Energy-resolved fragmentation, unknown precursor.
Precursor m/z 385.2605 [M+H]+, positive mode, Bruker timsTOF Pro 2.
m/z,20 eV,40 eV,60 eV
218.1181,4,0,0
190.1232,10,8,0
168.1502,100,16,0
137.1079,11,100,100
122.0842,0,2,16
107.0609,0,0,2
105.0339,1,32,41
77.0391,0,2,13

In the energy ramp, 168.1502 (C9H18N3+) starts as the base peak and 137.1079 (C8H13N2+) ends as it.
{"fragments": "190.1232 C12H16NO+; 168.1502 C9H18N3+; 137.1079 C8H13N2+; 122.0842 C7H10N2+; 105.0339 C7H5O+; 77.0391 C6H5+", "formula": "C22H32N4O2", "smiles": "CCC(C)C(NC(=O)c1ccccc1)C(=O)N(C)Cc1cc(C(C)(C)C)[nH]n1"}
